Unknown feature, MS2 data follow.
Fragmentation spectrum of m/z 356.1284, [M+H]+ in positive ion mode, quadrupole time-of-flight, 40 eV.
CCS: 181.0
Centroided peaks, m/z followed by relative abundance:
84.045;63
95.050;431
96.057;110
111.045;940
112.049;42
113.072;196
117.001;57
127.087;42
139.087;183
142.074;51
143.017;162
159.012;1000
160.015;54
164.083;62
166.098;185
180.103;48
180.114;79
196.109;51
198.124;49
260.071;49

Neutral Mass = 355.1202
Fragments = 159.012 C6H7O3S+; 113.072 C5H9N2O+; 95.050 C6H7O+
Formula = C15H21N3O5S
Rdbe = 7
Groups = sulfonamide, morpholine, furan
Smiles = Cc1oc(C)cc1S(=O)(=O)N1CCOC(c2nnc(C(C)C)o2)C1
Name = 4-[(2,5-dimethylfuran-3-yl)sulfonyl]-2-[5-(propan-2-yl)-1,3,4-oxadiazol-2-yl]morpholine
